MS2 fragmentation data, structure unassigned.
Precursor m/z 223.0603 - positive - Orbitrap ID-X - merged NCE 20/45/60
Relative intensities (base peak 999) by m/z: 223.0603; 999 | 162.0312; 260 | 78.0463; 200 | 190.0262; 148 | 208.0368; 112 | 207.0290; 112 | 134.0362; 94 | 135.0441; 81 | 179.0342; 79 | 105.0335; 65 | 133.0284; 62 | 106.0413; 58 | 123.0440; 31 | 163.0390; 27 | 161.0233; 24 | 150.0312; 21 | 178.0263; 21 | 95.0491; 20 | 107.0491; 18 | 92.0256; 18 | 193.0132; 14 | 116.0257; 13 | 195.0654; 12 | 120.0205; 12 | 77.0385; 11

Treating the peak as [M+H]+ leaves a neutral of 223.0603 - 1.0073 = 222.0530 Da.
How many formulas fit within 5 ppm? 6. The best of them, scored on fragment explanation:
C7H6F4N4 +0.7 ppm, 30%
C11H10O5 +0.9 ppm, 100%
C9H12F2O2S +1.9 ppm, 78%
C8H11FO6 -4.2 ppm, 15%
C6H11ClN4O3 +4.8 ppm, 21%
The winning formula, C11H10O5, shows a +0.9 ppm deviation and RDBE 7.
Fragment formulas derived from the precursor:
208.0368 C10H8O5+, loss of a methyl radical (CH3)
207.0290 C10H7O5+, loss of CH4
190.0262 C10H6O4+, loss of CH5O
162.0312 C9H6O3+, loss of C2H5O2
134.0362 C8H6O2+, loss of C3H5O3
NP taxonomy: Shikimates and Phenylpropanoids > Coumarins > Simple coumarins
Solution: Isofraxidin (C11H10O5), SMILES c1cc(=O)oc2c(OC)c(O)c(OC)cc12.
